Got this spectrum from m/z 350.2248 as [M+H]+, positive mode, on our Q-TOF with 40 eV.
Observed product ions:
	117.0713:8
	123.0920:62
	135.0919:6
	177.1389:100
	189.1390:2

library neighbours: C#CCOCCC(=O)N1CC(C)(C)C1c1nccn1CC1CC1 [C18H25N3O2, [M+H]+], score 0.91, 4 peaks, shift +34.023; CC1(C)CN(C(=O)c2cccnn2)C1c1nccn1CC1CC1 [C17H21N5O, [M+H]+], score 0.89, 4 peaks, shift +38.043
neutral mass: 349.2166
formula: C19H28FN3O2
fragments: 177.1389 C11H17N2+, 123.0920 C7H11N2+, 117.0713 C6H10FO+
groups: amide, imidazole
smiles: CC1(C)CN(C(=O)C2(CF)CCOCC2)C1c1nccn1CC1CC1
